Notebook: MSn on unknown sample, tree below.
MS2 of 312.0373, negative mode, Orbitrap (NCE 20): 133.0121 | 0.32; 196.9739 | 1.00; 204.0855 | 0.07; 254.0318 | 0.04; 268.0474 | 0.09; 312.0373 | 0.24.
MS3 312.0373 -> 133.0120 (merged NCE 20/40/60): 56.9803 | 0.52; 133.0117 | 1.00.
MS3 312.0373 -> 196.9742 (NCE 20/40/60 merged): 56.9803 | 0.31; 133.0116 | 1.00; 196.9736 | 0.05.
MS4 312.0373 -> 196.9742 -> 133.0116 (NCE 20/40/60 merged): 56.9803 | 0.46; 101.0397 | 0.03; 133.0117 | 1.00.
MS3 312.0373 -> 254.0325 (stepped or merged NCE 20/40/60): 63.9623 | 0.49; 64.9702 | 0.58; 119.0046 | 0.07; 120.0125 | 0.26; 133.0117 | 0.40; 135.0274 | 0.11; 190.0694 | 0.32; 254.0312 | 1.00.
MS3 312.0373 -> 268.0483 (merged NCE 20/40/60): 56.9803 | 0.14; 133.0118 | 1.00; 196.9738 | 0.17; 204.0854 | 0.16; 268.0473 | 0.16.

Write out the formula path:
C13H14NO4S2- -(C5H9NO4S)-> C8H5S-
C13H14NO4S2- -(C5H9NO2)-> C8H5O2S2- -(O2S)-> C8H5S-
C13H14NO4S2- -(C2H2O2)-> C11H12NO2S2-
C13H14NO4S2- -(CO2)-> C12H14NO2S2-
ADDUCT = [M-H]-
FORMULA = C13H15NO4S2
SMILES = CCCN(CC(=O)O)S(=O)(=O)c1csc2ccccc12
